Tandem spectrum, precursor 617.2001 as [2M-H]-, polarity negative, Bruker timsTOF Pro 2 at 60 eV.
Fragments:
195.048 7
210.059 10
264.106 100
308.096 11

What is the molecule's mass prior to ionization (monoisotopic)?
309.1035
Identify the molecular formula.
C15H19NO4S
Translate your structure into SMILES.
O=C(O)C1CCN(S(=O)(=O)c2ccc3c(c2)CCCC3)C1
